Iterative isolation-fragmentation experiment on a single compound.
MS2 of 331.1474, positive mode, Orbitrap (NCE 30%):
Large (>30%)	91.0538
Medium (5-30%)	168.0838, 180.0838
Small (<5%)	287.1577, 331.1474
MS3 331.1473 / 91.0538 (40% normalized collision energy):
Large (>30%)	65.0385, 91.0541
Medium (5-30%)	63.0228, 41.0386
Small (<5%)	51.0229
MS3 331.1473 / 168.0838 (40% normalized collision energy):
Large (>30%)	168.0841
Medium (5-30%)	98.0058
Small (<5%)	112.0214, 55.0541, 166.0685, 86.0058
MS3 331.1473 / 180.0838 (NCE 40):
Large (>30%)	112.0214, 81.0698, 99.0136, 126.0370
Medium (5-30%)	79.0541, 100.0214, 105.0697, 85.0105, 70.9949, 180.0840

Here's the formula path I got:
C18H23N2O2S+, minus C11H16N2O2S gives C7H7+
C18H23N2O2S+, minus C9H9NO2 gives C9H14NS+
C18H23N2O2S+, minus C8H9NO2 gives C10H14NS+
- Note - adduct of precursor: [M+H]+
- What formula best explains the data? C18H22N2O2S
- Connectivity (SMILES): O=C(NCc1nc(C2CCCCC2)cs1)OCc1ccccc1
